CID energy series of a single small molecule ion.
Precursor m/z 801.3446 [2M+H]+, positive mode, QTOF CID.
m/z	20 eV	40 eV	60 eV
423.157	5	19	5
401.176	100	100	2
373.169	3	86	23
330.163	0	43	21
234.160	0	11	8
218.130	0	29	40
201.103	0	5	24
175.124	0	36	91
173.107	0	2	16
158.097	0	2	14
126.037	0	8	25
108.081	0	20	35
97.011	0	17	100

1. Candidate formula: C19H24N6O2S
2. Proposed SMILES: CC(=O)N(Cc1ccsc1)C1CC12CCN(C(=O)C1(n3cnnn3)CC1)CC2
